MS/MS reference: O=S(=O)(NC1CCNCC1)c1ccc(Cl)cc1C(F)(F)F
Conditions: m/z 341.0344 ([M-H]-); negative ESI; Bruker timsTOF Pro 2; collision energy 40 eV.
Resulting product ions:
>30%: m/z 178.9883 / 193.9990
5-30%: m/z 188.0267 / 217.0528 / 220.0141 / 228.0398 / 277.0738
<5%: m/z 125.0153 / 190.0445 / 194.9830 / 201.0219 / 215.0394 / 242.0062 / 271.0320 / 341.0352
CCS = 167.6
